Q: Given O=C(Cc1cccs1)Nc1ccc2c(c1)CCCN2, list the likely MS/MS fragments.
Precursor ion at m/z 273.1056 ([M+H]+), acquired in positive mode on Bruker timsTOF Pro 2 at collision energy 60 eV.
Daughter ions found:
strong (>30%): 97.011 [C5H5S+] 121.077 [C7H9N2+] 132.069 [C8H8N2+] 147.092 [C9H11N2+]
medium (5-30%): 77.039 [C6H5+] 93.058 [C6H7N+] 94.065 147.056 [C8H7N2O+]
